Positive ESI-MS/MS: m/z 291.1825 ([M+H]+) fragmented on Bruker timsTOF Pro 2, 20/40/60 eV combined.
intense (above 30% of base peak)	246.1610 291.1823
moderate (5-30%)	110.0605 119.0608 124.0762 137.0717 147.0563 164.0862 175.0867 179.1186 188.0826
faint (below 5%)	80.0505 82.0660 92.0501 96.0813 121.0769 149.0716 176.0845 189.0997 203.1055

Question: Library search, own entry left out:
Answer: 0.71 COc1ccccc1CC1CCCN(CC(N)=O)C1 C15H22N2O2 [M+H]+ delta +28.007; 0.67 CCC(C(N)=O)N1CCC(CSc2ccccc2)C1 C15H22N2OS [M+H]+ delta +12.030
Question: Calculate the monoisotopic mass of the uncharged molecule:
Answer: 290.1743
Question: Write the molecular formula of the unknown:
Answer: C15H22N4O2
Question: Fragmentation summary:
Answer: 246.1610 C14H20N3O+, 137.0717 C7H9N2O+, 110.0605 C6H8NO+
Question: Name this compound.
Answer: 2-[(2-cyclopropylpyrimidin-5-yl)formamido]-2-ethyl-3-methylbutanamide
Question: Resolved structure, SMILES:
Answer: CCC(NC(=O)c1cnc(C2CC2)nc1)(C(N)=O)C(C)C
